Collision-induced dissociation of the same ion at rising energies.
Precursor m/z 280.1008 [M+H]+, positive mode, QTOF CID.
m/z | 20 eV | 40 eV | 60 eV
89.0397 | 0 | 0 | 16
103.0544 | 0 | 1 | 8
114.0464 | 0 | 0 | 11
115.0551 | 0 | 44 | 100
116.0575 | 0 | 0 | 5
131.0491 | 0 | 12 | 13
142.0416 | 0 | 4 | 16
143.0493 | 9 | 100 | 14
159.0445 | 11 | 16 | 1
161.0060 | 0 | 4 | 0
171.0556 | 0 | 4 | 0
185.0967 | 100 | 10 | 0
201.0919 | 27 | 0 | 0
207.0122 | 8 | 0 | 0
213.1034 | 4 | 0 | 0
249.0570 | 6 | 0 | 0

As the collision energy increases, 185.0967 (C13H13O+) gives way to 115.0551 (C9H7+) as the dominant ion.
Formula: C14H17NO3S
Name: N-methyl-6-propoxynaphthalene-2-sulfonamide
Smiles: O=S(=O)(NC)c1ccc2cc(OCCC)ccc2c1
